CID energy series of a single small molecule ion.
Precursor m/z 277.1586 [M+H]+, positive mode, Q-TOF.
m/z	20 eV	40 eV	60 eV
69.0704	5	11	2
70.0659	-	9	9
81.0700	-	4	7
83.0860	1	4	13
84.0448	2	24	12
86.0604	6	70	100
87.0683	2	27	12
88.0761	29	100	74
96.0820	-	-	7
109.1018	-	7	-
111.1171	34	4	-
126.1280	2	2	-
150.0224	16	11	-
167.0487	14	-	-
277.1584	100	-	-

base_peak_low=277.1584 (C12H25N2O3S+); base_peak_high=86.0604 (C4H8NO+)
1. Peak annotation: 167.0487 C4H11N2O3S+, 150.0224 C4H8NO3S+, 111.1171 C8H15+, 88.0761 C4H10NO+, 87.0683 C4H9NO+, 86.0604 C4H8NO+, 84.0448 C4H6NO+, 83.0860 C6H11+
2. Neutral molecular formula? C12H24N2O3S
3. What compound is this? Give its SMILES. O=S(=O)(NCCC1CCCCC1)N1CCOCC1
